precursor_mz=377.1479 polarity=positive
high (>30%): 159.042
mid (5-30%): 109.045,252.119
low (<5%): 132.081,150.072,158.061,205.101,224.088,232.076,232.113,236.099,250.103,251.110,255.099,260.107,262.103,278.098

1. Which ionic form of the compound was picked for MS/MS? [M+H]+
2. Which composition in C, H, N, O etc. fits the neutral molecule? C20H19F3N2O2
3. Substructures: amide; benzene ring; trifluoromethyl
4. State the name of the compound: N-(2,3-dihydro-1H-inden-5-yl)-N'-methyl-N'-{[2-(trifluoromethyl)phenyl]methyl}ethanediamide
5. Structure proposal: CN(Cc1ccccc1C(F)(F)F)C(=O)C(=O)Nc1ccc2c(c1)CCC2
6. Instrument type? Bruker timsTOF Pro 2
7. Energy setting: 40 eV
8. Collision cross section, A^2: 183.4
